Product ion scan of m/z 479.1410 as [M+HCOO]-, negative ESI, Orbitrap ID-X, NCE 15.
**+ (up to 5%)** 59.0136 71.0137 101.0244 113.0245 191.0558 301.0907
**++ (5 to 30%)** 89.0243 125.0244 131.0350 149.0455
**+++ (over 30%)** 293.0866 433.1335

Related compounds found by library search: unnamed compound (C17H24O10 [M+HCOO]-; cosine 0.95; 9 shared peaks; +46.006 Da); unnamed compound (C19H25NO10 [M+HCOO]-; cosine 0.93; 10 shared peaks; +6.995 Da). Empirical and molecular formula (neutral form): C18H26O12. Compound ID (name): 2-(4-Hydroxy-3-methoxyphenoxy)-6-[(3,4,5-trihydroxyoxan-2-yl)oxymethyl]oxane-3,4,5-triol. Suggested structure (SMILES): COc1cc(OC2OC(COC3OCC(O)C(O)C3O)C(O)C(O)C2O)ccc1O. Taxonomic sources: Atractylodes lancea, Atractylodes japonica.
